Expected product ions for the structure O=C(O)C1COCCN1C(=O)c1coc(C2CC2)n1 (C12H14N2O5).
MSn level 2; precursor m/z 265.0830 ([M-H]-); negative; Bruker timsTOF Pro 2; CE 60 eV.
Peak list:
peak_mz:
109.054; 108.045; 107.059; 81.035; 80.049
Abundance:
72; 1000; 21; 154; 106
ann:
C6H7NO-; C6H6NO-; -; C5H5O-; C5H6N-
Ion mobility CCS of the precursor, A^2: 166.1
